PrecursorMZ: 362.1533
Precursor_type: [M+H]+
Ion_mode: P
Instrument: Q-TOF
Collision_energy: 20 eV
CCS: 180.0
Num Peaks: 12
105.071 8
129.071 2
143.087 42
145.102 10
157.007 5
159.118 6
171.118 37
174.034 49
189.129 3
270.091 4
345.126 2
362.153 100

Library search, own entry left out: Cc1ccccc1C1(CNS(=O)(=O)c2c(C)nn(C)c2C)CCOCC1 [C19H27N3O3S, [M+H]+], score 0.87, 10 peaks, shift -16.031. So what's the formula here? C18H23N3O3S. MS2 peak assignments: 171.118 C13H15+; 145.102 C11H13+; 143.087 C11H11+. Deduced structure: Cc1ccccc1C1(CNc2ncccc2S(N)(=O)=O)CCOCC1.
